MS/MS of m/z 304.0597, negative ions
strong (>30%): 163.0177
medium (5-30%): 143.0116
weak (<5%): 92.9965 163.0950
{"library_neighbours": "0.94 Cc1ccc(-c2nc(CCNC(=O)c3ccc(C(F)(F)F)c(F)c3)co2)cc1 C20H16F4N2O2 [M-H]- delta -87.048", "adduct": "[M-H]-", "formula": "C13H11F4NO3", "fragments": "163.0177 C7H3F4-; 143.0116 C7H2F3-", "rdbe": "7", "smiles": "O=C(O)C1CCN(C(=O)c2cc(F)cc(C(F)(F)F)c2)C1", "instrument": "Bruker timsTOF Pro 2", "collision_energy": "40 eV", "ccs": "165.2"}
